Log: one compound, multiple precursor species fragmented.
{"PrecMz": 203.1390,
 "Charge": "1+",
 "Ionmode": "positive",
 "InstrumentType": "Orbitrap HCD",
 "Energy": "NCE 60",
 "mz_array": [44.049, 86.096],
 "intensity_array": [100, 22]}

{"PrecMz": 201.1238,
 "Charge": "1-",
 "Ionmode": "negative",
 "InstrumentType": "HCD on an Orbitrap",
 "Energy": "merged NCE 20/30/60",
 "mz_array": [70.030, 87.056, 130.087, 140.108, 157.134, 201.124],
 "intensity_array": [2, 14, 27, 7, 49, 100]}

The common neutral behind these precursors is 202.1317 from 203.1390 as [M+H]+; 202.1311 from 201.1238 as [M-H]-.
Question: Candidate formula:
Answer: C9H18N2O3
Question: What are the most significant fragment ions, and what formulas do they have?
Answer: from the [M-H]- precursor, 157.134 C8H17N2O-, 140.108 C8H14NO-, 130.087 C6H12NO2-, 87.056 C3H7N2O-
Question: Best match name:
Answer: l-alanyl-l-leucine
Question: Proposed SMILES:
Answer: CC(C)CC(NC(=O)C(C)N)C(=O)O
